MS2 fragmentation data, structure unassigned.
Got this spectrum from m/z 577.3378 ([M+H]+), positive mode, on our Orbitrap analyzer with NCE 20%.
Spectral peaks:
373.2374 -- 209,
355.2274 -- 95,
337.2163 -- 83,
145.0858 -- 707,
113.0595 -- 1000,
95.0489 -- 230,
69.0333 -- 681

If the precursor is [M+H]+, then M = 577.3378 - 1.0073 = 576.3305 Da.
5 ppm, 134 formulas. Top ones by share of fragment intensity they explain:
C33H52O4S2 -0.3 ppm, 100%
C28H45ClN8O3 +0.4 ppm, 100%
C27H45N8O4P +0.7 ppm, 100%
C33H44N4O5 -1.1 ppm, 100%
C32H48O9 +1.2 ppm, 100%
Fragment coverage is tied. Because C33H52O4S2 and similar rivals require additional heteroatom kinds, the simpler C32H48O9 is chosen (+1.2 ppm; RDBE 9).
How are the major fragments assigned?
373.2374 C23H33O4+, loss of C9H16O5
355.2274 C23H31O3+, loss of C9H18O6
337.2163 C23H29O2+, loss of C9H20O7
145.0858 C7H13O3+, loss of C25H36O6
113.0595 C6H9O2+, loss of C26H40O7
95.0489 C6H7O+, loss of C26H42O8
69.0333 C4H5O+, loss of C28H44O8
Identified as Oleandrin (C32H48O9); SMILES: COC1CC(OC2CCC3(C)C(CCC4C3CCC3(C)C(C5=CC(=O)OC5)C(OC(C)=O)CC43O)C2)OC(C)C1O
Compound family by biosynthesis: Terpenoids > Steroids
